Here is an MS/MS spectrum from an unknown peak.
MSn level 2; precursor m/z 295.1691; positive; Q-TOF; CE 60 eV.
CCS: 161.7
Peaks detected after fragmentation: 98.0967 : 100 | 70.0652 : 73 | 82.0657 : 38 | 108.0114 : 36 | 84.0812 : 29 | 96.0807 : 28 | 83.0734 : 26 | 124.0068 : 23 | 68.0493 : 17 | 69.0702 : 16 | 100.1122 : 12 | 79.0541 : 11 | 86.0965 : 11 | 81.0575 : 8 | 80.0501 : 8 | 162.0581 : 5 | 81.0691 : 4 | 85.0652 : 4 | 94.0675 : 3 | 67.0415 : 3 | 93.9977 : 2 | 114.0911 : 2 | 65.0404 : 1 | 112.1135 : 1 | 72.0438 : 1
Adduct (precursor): [M+H]+
What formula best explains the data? C12H26N2O4S
What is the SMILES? N1(S(=O)(=O)N(C)CC(C)(CO)CO)CCCCCC1
So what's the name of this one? 2-{[(azepane-1-sulfonyl)(methyl)amino]methyl}-2-methylpropane-1,3-diol
